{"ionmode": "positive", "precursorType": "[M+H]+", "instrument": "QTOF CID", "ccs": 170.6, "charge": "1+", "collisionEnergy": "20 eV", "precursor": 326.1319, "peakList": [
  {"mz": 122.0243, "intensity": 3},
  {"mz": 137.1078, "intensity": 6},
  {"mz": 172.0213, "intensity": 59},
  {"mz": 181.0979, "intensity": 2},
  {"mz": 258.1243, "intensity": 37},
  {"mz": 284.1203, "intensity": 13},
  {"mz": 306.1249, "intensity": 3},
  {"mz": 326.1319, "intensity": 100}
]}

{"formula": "C15H17F2N3O3", "smiles": "c1nc(OC(F)F)ccc1C(=O)N1CC2CN(C(C)=O)CC2C1"}
